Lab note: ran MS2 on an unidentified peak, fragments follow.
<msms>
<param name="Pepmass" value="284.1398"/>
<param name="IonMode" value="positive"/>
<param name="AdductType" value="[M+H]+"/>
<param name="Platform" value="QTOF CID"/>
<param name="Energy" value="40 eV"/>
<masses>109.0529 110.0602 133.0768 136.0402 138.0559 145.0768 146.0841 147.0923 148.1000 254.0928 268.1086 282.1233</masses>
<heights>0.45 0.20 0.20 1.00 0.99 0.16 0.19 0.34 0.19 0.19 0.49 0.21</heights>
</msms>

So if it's [M+H]+, the molecule itself is 284.1398 - 1.0073 = 283.1325 Da.
Neutral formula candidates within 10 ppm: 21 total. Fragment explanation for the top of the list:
C16H17N3O2 +1.6 ppm, 100%
C13H18FN3O3 -2.5 ppm, 100%
C14H22NO3P -4.3 ppm, 96%
C15H22ClNO2 -4.9 ppm, 92%
Result: C16H17N3O2 (+1.6 ppm, RDBE 10). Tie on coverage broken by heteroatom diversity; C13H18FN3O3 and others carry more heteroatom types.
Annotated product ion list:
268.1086 C15H14N3O2+, loss of CH4
147.0923 C9H11N2+, loss of C7H7NO2
138.0559 C7H8NO2+, loss of C9H10N2
136.0402 C7H6NO2+, loss of C9H12N2
109.0529 C6H7NO+, loss of C10H11N2O
Each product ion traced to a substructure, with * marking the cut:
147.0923 *N1CCN(C)c2ccccc21
138.0559 *C(=O)c1ccc(=O)n(C)c1
136.0402 *C(=O)c1ccc(=O)n(C)c1
109.0529 *c1ccc(=O)n(C)c1
Final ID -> CN1CCN(C(=O)c2ccc(=O)n(C)c2)c2ccccc21 | C16H17N3O2
